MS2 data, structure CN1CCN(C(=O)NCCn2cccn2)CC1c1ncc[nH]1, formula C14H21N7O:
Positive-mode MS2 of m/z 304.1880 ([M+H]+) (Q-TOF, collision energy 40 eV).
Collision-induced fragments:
138.067: 999; 99.092: 785; 168.114: 307; 95.061: 153; 84.069: 148; 97.077: 80; 98.084: 37; 82.066: 35; 83.061: 30; 205.109: 28; 125.071: 23; 87.056: 22; 111.056: 22
